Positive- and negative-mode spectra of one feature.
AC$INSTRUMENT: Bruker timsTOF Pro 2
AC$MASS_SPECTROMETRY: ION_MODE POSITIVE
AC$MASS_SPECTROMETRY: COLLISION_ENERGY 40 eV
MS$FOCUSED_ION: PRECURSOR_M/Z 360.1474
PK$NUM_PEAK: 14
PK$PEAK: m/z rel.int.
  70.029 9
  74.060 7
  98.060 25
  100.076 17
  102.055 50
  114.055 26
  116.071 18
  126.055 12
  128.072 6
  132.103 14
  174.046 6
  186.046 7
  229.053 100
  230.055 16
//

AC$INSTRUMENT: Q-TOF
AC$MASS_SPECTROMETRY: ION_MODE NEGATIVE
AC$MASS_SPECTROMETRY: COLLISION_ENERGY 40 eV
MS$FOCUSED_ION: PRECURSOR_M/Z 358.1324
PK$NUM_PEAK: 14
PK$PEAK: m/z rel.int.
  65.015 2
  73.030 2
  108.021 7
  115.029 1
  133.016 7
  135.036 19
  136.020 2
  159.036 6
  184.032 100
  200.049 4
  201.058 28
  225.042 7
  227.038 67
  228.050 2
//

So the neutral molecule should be 359.1401 from 360.1474 as [M+H]+, 359.1397 from 358.1324 as [M-H]-.
Molecular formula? C17H18FN5O3
Which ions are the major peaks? from the [M-H]- precursor, 227.038 C11H4FN4O-; 201.058 C10H6FN4-; 184.032 C10H3FN3-; 159.036 C9H4FN2-; 108.021 C4H2N3O-
Structural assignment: COCC1CN(C(=O)Nc2ccn(-c3cccc(F)c3C#N)n2)CCO1
